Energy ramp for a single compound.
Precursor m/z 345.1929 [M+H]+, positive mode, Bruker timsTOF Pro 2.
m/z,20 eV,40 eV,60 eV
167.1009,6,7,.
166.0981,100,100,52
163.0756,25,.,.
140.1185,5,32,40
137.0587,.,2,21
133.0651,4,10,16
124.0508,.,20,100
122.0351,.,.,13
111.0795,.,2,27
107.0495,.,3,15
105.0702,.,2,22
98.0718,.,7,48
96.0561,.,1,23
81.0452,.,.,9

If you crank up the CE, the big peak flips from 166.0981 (C8H12N3O+) to 124.0508 (C5H6N3O+).
FRAGMENTS: 166.0981 C8H12N3O+; 163.0756 C10H11O2+; 140.1185 C7H14N3+; 133.0651 C9H9O+; 124.0508 C5H6N3O+; 122.0351 C5H4N3O+; 107.0495 C7H7O+; 105.0702 C8H9+
FORMULA: C18H24N4O3
SMILES: CCCc1cc(NC(=O)NC2c3ccccc3OCC2CO)n(C)n1
